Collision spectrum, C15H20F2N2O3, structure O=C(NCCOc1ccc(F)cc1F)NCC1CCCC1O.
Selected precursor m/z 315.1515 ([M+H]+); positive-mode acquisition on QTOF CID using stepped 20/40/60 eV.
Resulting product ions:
79.055 12
81.071 33 C6H9+
98.097 60 C6H12N+
116.108 36 C6H14NO+
174.073 100 C8H10F2NO+
297.142 36 C15H19F2N2O2+
